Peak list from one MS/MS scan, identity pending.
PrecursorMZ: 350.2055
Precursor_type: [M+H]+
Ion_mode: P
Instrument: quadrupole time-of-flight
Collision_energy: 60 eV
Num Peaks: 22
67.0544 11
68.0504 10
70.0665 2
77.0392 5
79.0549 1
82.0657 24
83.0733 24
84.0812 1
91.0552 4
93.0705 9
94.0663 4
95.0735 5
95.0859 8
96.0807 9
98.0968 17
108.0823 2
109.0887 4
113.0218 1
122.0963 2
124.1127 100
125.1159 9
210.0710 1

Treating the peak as [M+H]+ leaves a neutral of 350.2055 - 1.0073 = 349.1982 Da.
Accurate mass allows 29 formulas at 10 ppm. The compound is C16H26F3N3O2 (+1.5 ppm, 4 rings plus double bonds).
So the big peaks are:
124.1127 C8H14N+, loss of C8H13F3N2O2
98.0968 C6H12N+, loss of C10H15F3N2O2
96.0807 C6H10N+, loss of C10H17F3N2O2
95.0859 C7H11+, loss of C9H16F3N3O2
83.0733 C5H9N+, loss of C11H18F3N2O2
82.0657 C5H8N+, loss of C11H19F3N2O2
77.0392 C3H6FO+, loss of C13H21F2N3O
68.0504 C4H6N+, loss of C12H21F3N2O2
67.0544 C5H7+, loss of C11H20F3N3O2
Bond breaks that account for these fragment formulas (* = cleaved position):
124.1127 *C1CC2CCC(C1)N2C
83.0733 *C1CCC(*)N1C
82.0657 *C1CCC(*)N1C
Which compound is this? 1-(4-{8-methyl-8-azabicyclo[3.2.1]octan-3-yl}piperazin-1-yl)-2-(2,2,2-trifluoroethoxy)ethan-1-one, C16H26F3N3O2, SMILES C1CN(C2CC3CCC(C2)N3C)CCN1C(=O)COCC(F)(F)F.
